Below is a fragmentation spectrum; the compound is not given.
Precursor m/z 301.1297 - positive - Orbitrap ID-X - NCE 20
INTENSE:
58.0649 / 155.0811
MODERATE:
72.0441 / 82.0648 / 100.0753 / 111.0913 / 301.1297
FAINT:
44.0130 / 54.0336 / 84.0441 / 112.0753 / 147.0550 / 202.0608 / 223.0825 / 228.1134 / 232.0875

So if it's [M+H]+, the molecule itself is 301.1297 - 1.0073 = 300.1224 Da.
Candidate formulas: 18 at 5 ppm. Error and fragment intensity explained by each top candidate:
C15H16N4O3 +0.6 ppm, 99%
C12H17FN4O4 -3.2 ppm, 98%
C10H17ClN8O +3.5 ppm, 98%
C9H17N8O2P +4.0 ppm, 98%
The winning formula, C15H16N4O3, shows a +0.6 ppm deviation and RDBE 10.
Diagnostic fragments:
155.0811 C7H11N2O2+, loss of C8H6N2O
147.0550 C8H7N2O+, loss of C7H10N2O2
111.0913 C6H11N2+, loss of C9H6N2O3
100.0753 C5H10NO+, loss of C10H7N3O2
82.0648 C5H8N+, loss of C10H9N3O3
72.0441 C3H6NO+, loss of C12H11N3O2
58.0649 C3H8N+, loss of C12H9N3O3
Proposed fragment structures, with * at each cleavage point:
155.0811 *C(=O)N1CC(C(=O)NCC)C1
147.0550 *c1nnc(-c2ccccc2)o1
72.0441 *C(=O)NCC
58.0649 *C1CN(*)C1
Pretty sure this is N-ethyl-1-(5-phenyl-1,3,4-oxadiazole-2-carbonyl)azetidine-3-carboxamide, C15H16N4O3, SMILES CCNC(=O)C1CN(C(=O)c2nnc(-c3ccccc3)o2)C1.
Remember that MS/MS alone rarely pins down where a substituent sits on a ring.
